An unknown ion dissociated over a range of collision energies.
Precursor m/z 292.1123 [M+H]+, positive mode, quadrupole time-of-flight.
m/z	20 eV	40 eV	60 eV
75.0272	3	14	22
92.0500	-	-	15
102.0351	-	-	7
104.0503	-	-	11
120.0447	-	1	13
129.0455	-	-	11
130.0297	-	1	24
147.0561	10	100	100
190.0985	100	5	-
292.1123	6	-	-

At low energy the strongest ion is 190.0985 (C10H12N3O+), but at high energy 147.0561 (C8H7N2O+) outgrows it.
{"formula": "C14H17N3O2S", "smiles": "CSC(C)C(=O)N(C)Cc1nc2ccccc2c(=O)[nH]1", "name": "N-methyl-2-(methylsulfanyl)-N-[(4-oxo-3,4-dihydroquinazolin-2-yl)methyl]propanamide"}
